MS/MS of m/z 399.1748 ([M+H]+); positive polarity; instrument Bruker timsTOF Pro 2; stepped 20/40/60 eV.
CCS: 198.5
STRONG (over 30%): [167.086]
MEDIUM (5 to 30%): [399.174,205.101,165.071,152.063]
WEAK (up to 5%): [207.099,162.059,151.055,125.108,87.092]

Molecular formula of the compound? C22H26N2O3S. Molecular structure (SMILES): O=C(C(c1ccccc1)c1ccccc1)N1CCN(C2CCS(=O)(=O)C2)CC1.
